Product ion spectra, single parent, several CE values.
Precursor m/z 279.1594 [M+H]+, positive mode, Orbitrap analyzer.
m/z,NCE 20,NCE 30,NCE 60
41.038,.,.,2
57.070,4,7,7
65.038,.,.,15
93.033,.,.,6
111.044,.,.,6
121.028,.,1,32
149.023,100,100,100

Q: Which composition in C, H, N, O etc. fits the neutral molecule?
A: C16H22O4
Q: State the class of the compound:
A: Benzene and substituted derivatives / Benzoic acids and derivatives
Q: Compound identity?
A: dibutyl phthalate
Q: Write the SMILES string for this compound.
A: CCCCOC(=O)c1ccccc1C(=O)OCCCC
Q: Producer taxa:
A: Euphorbia hirta, Streptomyces filamentosus and others
